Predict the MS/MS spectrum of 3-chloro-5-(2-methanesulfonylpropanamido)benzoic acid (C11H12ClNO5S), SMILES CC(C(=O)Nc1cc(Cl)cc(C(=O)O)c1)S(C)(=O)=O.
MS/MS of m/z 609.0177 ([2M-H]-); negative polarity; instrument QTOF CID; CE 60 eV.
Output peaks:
304.0051	87	C11H11ClNO5S-
224.0388	901	C10H10NO3S-
195.9812	969	C8H3ClNO3-
170.0018	80	C7H5ClNO2-
151.9907	999	C7H3ClNO-
126.0110	30	C6H5ClN-
107.0175	344	C3H7O2S-
78.9864	97	CH3O2S-
